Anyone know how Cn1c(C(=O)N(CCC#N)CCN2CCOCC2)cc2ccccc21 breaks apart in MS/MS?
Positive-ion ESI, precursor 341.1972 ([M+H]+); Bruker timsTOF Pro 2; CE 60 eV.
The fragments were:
short (0-5%) | 103.055 143.073 144.044 155.061 186.079 201.101
medium (5-30%) | 128.050 144.081 156.045 199.087 213.103 254.129
tall (30-100%) | 89.039 130.066 158.061
